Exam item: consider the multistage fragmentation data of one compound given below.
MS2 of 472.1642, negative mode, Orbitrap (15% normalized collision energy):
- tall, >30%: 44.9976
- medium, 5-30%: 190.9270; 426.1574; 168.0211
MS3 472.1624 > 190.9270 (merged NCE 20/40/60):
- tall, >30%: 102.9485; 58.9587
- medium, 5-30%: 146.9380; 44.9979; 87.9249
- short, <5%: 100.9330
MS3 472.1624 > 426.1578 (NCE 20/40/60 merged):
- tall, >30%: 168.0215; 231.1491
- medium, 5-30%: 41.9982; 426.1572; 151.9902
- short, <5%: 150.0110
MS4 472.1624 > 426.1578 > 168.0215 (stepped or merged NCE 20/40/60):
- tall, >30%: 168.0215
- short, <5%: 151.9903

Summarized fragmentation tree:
C24H27ClN3O5- -(CH2O2)-> C23H25ClN3O3- -(C15H18N2O2)-> C8H7ClNO-
adduct	[M+HCOO]-
formula	C23H26ClN3O3
class	Benzoxazines
smiles	CC(NC(=O)C1CCN(C(=O)N2CCOc3ccc(Cl)cc32)CC1)c1ccccc1
name	1-(6-CHLORO-3,4-DIHYDRO-2H-1,4-BENZOXAZINE-4-CARBONYL)-N-(1-PHENYLETHYL)PIPERIDINE-4-CARBOXAMIDE
